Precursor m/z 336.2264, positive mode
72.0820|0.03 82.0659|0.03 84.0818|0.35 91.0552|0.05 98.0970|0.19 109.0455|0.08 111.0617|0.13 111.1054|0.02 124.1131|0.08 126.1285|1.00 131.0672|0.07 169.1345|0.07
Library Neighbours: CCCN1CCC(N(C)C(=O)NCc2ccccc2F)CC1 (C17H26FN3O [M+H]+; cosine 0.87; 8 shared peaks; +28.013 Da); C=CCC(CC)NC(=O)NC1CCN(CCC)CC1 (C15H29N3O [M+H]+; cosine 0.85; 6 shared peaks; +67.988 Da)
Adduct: [M+H]+
Formula: C16H28F3N3O
Fragments: 126.1285 C8H16N+, 98.0970 C6H12N+, 84.0818 C5H10N+
Diagnostic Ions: 84.0818 = tetrahydropyridinium (piperidine type)
Smiles: N1(CCC)CCC(NC(=O)NC2CCCC(C(F)(F)F)C2)CC1
Instrument: Bruker timsTOF Pro 2
Collision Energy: 60 eV
Ccs: 181.3
